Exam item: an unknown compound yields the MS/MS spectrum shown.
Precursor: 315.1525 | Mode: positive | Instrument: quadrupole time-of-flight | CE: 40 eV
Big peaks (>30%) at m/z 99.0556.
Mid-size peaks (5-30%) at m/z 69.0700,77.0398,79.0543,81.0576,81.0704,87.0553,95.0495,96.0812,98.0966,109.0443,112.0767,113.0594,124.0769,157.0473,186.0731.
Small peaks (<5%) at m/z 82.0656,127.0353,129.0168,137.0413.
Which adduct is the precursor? [M+H]+. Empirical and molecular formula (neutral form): C15H20F2N2O3. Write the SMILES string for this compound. CC(C)(O)C1CN(C(=O)NCCOc2ccc(F)cc2F)C1.
